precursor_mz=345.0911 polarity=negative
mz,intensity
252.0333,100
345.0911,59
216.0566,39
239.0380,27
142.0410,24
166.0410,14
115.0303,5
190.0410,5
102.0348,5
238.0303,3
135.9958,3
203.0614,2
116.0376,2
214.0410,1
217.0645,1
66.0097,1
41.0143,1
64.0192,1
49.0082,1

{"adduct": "[M-H]-", "formula": "C20H15ClN4", "fragments": "252.0333 C14H7ClN3-; 239.0380 C14H8ClN2-; 238.0303 C14H7ClN2-; 216.0566 C14H6N3-; 142.0410 C8H4N3-", "groups": "benzene ring, pyridine, pyrimidine, aryl chloride", "smiles": "Clc1ccc(-c2nc(NCc3cccnc3)c3ccccc3n2)cc1", "instrument": "Orbitrap ID-X, MSn scans merged into one pseudo-MS2", "collision_energy": "NCE 20/40/60 merged"}
